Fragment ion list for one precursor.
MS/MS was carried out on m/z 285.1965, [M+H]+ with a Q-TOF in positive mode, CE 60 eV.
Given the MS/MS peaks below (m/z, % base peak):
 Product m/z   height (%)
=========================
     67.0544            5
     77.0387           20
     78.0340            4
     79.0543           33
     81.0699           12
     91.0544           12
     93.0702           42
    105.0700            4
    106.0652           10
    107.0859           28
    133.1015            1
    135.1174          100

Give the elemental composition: C18H24N2O. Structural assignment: C1C2CC3CC1CC(C(=O)NC(C)c1ccccn1)(C2)C3.
